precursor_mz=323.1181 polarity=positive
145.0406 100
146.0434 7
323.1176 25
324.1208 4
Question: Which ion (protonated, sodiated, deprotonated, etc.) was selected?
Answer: [M+H]+
Question: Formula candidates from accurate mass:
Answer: C14H18N4O3S (+2.7 ppm), C10H18N4O8 (-5.1 ppm), C16H16F2N2O3 (-6.4 ppm), C7H21ClFN6O3P (+7.1 ppm); 61 CHNOPSFCl formulas within 10 ppm
Question: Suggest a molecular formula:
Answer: C14H18N4O3S
Question: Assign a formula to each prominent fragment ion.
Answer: 145.0406 C8H5N2O+
Question: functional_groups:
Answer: amide, sulfonamide, benzene ring, pyrrolidine, pyrazole
Question: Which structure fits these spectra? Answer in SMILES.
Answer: CCNS(=O)(=O)C1CCN(C(=O)c2cccc3cn[nH]c23)C1
Question: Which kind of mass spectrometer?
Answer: Bruker timsTOF Pro 2
Question: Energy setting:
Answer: 20 eV
Question: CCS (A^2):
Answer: 172.1
